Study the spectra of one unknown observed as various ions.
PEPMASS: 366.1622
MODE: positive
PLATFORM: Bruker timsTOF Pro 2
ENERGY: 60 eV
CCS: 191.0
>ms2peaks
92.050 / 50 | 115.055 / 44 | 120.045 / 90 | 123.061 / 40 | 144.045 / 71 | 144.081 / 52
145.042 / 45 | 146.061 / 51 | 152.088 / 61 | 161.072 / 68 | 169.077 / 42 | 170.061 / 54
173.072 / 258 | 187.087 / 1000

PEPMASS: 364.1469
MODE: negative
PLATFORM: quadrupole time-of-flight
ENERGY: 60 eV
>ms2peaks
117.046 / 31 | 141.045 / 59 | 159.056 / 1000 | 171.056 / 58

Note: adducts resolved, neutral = 365.1549 from 366.1622 as [M+H]+, 365.1542 from 364.1469 as [M-H]-.
Empirical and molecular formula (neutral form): C21H20FN3O2
Base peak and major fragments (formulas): from the [M+H]+ precursor, 152.088 C9H11FN+; 123.061 C8H8F+
Structure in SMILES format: O=C(CCCc1nc2ccccc2c(=O)[nH]1)N1CCc2cc(F)ccc2C1
